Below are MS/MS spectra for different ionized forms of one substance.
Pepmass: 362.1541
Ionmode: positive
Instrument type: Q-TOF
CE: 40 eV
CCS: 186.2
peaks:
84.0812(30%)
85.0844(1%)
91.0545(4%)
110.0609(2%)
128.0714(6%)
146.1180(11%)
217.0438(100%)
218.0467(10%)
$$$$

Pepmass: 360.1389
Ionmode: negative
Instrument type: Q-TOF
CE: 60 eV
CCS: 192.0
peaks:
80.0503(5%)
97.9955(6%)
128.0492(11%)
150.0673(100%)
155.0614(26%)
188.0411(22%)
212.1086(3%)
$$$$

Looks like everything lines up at 361.1468 from 362.1541 as [M+H]+; 361.1462 from 360.1389 as [M-H]- neutral.
1. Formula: C18H23N3O3S
2. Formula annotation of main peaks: from the [M-H]- precursor, 97.9955 C3H2N2S-; 80.0503 C5H6N-
3. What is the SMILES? c1ccc(Cc2cnc(NC(=O)N3CCCC(OCCO)C3)s2)cc1
